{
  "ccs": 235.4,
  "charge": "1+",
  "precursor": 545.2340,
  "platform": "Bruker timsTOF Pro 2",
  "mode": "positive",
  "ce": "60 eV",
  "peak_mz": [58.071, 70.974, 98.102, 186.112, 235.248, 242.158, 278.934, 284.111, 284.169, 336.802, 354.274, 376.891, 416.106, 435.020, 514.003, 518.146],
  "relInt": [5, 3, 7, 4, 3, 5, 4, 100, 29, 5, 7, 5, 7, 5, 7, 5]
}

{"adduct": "[2M+Na]+", "neutral_mass": "261.1226", "formula": "C12H15N5O2", "rdbe": "8"}
